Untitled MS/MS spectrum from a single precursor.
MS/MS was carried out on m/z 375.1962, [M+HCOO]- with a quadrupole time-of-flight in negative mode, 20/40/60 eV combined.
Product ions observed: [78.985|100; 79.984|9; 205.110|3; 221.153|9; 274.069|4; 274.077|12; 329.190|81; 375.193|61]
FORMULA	C16H30N2O3S
SMILES	CC(C)C1CCC(CNC(=O)N2CCC(S(C)(=O)=O)C2)CC1
